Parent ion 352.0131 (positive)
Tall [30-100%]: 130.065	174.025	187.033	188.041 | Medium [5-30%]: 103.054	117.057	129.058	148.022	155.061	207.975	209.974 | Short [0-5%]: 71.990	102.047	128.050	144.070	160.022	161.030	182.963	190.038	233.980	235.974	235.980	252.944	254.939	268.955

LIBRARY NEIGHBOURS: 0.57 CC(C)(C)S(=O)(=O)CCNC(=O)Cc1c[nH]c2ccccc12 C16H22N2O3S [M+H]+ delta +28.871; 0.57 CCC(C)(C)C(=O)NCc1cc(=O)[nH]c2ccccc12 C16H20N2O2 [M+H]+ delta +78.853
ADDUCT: [M+H]+
NEUTRAL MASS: 351.0041
FORMULA: C14H14BrN3OS
FRAGMENTS: 188.041 C10H8N2S+; 187.033 C10H7N2S+; 174.025 C9H6N2S+
GROUPS: amide, thioether, benzene ring, imidazole, aryl bromide
SMILES: O=C(CSc1nccn1-c1ccc(Br)cc1)NC1CC1
INSTRUMENT: Bruker timsTOF Pro 2
COLLISION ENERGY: 60 eV
CCS: 175.2
